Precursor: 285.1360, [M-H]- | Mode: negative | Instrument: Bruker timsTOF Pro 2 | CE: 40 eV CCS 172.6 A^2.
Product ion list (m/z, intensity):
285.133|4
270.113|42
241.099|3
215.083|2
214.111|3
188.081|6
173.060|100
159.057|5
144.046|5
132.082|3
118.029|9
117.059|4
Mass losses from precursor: CH3 (a methyl radical) to 270.113. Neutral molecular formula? C15H18N4O2. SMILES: Cn1[nH]c(=O)c2c(C(=O)NCC3CC3)cc(C3CC3)nc21. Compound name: 6-cyclopropyl-N-(cyclopropylmethyl)-1-methyl-3-oxo-1H,2H,3H-pyrazolo[3,4-b]pyridine-4-carboxamide.
